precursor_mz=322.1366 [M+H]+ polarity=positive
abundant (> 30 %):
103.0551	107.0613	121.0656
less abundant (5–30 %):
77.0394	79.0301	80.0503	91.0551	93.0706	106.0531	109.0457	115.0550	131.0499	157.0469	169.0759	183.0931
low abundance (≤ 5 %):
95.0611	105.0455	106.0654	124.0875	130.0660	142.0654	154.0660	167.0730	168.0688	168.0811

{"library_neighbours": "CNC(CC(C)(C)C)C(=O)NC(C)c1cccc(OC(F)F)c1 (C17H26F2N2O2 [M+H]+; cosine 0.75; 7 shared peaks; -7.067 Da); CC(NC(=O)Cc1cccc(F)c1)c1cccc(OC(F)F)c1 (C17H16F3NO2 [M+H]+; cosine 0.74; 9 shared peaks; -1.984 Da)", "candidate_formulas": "C17H21FNO2P (-0.2 ppm), C7H19F3N7O2P (+1.0 ppm), C16H17F2N3O2 (+1.4 ppm), C12H24N3O3PS (+5.4 ppm), C13H21F2N3O2S (-9.1 ppm); 43 CHNOPSFCl formulas within 10 ppm", "formula": "C16H17F2N3O2", "fragments": "157.0469 C8H7F2O+; 106.0531 C6H6N2+", "smiles": "CC(NC(=O)CCc1cccc(OC(F)F)c1)c1cnccn1", "instrument": "Bruker timsTOF Pro 2", "collision_energy": "60 eV", "ccs": "164.2"}
